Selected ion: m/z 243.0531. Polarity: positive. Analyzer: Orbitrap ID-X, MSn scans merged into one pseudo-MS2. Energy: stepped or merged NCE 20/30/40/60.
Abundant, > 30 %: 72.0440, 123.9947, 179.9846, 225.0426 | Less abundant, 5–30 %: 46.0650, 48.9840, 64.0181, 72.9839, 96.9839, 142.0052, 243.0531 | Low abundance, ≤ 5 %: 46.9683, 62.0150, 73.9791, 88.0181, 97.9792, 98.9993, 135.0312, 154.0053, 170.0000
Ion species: [M+H]+
Monoisotopic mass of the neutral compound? 242.0458
What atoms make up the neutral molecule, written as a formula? C10H11ClN2O3
Q: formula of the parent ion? C10H12ClN2O3+
Note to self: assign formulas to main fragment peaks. 225.0426 C10H10ClN2O2+, 179.9846 C8H3ClNO2+, 123.9947 C6H3ClN+
Neutral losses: H2O (water) to 225.0426
Annotation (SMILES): CN(C)C(=O)Nc1ccc(Cl)c(C(=O)O)c1
